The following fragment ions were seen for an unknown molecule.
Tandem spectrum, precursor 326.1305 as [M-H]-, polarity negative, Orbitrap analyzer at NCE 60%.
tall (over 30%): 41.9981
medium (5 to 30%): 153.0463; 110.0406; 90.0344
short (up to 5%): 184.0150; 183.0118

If [M-H]- is correct, the neutral compound is 326.1305 + 1.0073 = 327.1378 Da.
Of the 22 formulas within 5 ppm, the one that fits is C18H18FN3O2 (-1.6 ppm, RDBE 11).
Main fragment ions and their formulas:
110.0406 C6H5FN-, loss of C12H12N2O2
90.0344 C6H4N-, loss of C12H13FN2O2
41.9981 CNO-, loss of C17H17FN2O; cyanate
The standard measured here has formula C18H18FN3O2 and structure NC(=O)c1cc(NC(=O)NC2(Cc3ccccc3)CC2)ccc1F.
Be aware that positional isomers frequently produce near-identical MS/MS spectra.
